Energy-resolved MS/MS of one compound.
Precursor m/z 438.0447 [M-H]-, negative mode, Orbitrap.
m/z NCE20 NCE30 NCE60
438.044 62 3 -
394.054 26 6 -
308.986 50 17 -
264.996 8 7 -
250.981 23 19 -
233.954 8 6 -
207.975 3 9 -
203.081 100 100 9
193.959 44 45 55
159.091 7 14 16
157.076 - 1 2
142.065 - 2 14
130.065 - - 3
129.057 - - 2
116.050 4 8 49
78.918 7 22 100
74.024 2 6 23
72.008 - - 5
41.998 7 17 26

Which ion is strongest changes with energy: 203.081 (C11H11N2O2-) at the low end, 78.918 (Br-) at the high end.
Fragmentation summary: 394.054 C20H17BrN3O-, 308.986 C12H10BrN2O3-, 250.981 C10H8BrN2O-, 203.081 C11H11N2O2-, 193.959 C8H5BrN-, 159.091 C10H11N2-, 142.065 C10H8N-, 116.050 C8H6N-. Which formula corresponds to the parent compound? C21H18BrN3O3. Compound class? Carboxylic acids and derivatives. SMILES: O=C(Cn1ccc2c(Br)cccc21)NC(Cc1c[nH]c2ccccc12)C(=O)O.
